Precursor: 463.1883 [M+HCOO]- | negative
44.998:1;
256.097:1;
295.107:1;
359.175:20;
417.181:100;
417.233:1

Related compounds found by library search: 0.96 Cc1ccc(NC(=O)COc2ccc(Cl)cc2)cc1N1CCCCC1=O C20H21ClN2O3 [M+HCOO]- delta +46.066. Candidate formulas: C19H31ClF4O3 (+0.7 ppm), C28H25F3 (-1.8 ppm), C25H26N2O4 (+2.0 ppm), C16H33Cl2FN4O3 (-3.1 ppm); 63 CHNOPSFCl formulas within 5 ppm. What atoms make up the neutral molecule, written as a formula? C25H26N2O4. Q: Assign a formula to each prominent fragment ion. 417.181 C25H25N2O4-, 359.175 C23H23N2O2-. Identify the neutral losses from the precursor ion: CH2O2 (formic acid from the adduct) to 417.181. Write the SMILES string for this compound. CCOc1ccccc1NC(=O)c1cccc(NC(=O)COc2c(C)cccc2C)c1. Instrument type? Orbitrap ID-X. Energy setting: NCE 20%.
